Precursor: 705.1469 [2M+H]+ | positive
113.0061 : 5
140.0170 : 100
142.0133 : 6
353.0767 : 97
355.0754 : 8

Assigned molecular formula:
C16H14F2N2O3S
Predicted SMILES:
NC(=O)c1csc(CN2CC3Oc4c(F)ccc(F)c4OC3C2)c1
Instrument:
Bruker timsTOF Pro 2
CE:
stepped 20/40/60 eV
Collision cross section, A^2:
236.0
